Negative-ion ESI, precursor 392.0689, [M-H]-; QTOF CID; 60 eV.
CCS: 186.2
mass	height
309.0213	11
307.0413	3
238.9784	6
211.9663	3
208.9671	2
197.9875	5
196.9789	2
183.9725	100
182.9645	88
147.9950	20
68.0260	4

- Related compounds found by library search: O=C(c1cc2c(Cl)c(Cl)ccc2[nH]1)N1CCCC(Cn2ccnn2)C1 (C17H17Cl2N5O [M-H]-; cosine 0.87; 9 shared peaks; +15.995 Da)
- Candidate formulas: C17H17Cl2N5O2 (+0.6 ppm), C15H13ClF5N5 (-4.5 ppm), C15H15N5O6S (+4.8 ppm); 177 CHNOPSFCl formulas within 10 ppm
- Proposed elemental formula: C17H17Cl2N5O2
- Precursor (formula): C17H16Cl2N5O2-
- Assign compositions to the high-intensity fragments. 309.0213 C14H11Cl2N2O2-, 238.9784 C10H5Cl2N2O-, 211.9663 C9H4Cl2NO-, 183.9725 C8H4Cl2N-, 182.9645 C8H3Cl2N-, 147.9950 C8H3ClN-, 68.0260 C2H2N3-
- Which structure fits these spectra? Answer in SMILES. O=C(c1cc2c(Cl)c(Cl)ccc2[nH]1)N1CCCC(O)(Cn2ccnn2)C1
